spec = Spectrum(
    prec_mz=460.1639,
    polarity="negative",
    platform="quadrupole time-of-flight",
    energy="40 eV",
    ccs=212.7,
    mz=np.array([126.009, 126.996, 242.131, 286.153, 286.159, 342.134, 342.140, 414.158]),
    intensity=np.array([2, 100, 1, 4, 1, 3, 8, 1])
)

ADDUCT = [M+HCOO]-
FORMULA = C22H26ClN3O3
RDBE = 11
SMILES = CC(Oc1ccccc1Cl)C(=O)NC1CCN(CC(=O)Nc2ccccc2)CC1
